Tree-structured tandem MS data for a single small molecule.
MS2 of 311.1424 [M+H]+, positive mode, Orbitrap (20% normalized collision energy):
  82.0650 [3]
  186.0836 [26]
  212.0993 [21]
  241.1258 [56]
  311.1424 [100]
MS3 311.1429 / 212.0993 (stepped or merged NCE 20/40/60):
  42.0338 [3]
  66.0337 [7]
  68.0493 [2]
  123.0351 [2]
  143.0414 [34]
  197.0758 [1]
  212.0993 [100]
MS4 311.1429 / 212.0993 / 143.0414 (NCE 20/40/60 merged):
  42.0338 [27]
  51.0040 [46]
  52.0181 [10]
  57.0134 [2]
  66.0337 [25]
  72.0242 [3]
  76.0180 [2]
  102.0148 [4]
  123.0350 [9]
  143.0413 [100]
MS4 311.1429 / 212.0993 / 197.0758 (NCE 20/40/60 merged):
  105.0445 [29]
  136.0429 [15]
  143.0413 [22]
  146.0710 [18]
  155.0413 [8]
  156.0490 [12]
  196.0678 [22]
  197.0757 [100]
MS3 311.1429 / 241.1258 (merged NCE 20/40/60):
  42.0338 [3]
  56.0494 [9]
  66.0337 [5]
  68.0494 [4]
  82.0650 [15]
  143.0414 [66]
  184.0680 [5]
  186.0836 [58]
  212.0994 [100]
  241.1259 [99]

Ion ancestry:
C13H17F2N6O+, minus C3H5N3O gives C10H12F2N3+, minus C4H7N gives C6H5F2N2+
C13H17F2N6O+, minus C3H5N3O gives C10H12F2N3+, minus CH3 gives C9H9F2N3+
C13H17F2N6O+, minus C2H2N2O gives C11H15F2N4+
FORMULA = C13H16F2N6O
SMILES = Cc1nc(C(F)F)cc(N2CCN(Cc3ncon3)CC2)n1
